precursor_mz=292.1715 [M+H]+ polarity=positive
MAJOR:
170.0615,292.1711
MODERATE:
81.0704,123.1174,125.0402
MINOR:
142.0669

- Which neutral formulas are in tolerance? C17H22FNO2 (+2.6 ppm), C20H21NO (+6.6 ppm), C14H26FNO2S (-8.9 ppm), C12H20F3N5 (-9.8 ppm); 13 CHNOPSFCl formulas within 10 ppm
- Which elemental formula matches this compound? C17H22FNO2
- Which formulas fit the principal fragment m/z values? 170.0615 C8H9FNO2+; 142.0669 C7H9FNO+; 125.0402 C7H6FO+; 123.1174 C9H15+; 81.0704 C6H9+
- Structure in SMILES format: CC(NC(=O)COc1ccccc1F)C1CC2CCC1C2
- Which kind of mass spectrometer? Bruker timsTOF Pro 2
- Collision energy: 20 eV
- CCS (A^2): 170.2
